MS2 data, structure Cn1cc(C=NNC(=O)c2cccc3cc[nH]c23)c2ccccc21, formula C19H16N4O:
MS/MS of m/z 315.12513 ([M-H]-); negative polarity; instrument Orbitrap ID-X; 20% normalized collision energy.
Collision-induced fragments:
m/z 141.04532 h 4 assignment C9H5N2-
m/z 145.07649 h 15 assignment C9H9N2-
m/z 159.05565 h 50 assignment C9H7N2O-
m/z 315.12439 h 100 assignment C19H15N4O-
